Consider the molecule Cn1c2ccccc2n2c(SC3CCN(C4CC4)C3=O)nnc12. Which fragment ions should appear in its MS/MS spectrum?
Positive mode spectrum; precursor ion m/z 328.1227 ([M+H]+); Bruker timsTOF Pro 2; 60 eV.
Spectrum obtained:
big peaks:
119.0609 146.0719 129.0452
mid-size peaks:
70.0657 118.0533 92.0500 173.0827 145.0769 77.0390 102.0345 158.0646
Ion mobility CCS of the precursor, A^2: 174.7
